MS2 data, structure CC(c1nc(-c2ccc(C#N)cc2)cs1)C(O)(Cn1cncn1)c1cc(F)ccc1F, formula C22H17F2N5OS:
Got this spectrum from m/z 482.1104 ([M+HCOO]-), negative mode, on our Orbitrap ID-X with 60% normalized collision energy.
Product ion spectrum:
<mz>65.014 65.998 85.011 108.020 113.020 119.030 120.025 158.006 198.025 202.041 213.048 222.048</mz>
<abundance>192 104 661 999 405 188 96 108 610 516 495 353</abundance>
<assignment>"C3HN2-" "" "" "C4H2N3O-" "C6H3F2-" "" "" "" "" "" "" ""</assignment>
